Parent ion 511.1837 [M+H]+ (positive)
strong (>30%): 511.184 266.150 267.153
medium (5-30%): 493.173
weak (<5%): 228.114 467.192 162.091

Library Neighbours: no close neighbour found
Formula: C28H25F3N2O4
Precursor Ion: C28H26F3N2O4+
Groups: carboxylic acid; ketone; methoxy; tertiary amine; benzene ring; pyridine; piperidine
Smiles: COc1ccc2nccc(C(=O)CCC3CCN(CC#Cc4cc(F)cc(F)c4F)CC3C(=O)O)c2c1
Instrument: Orbitrap ID-X
Collision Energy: 20% (normalized)
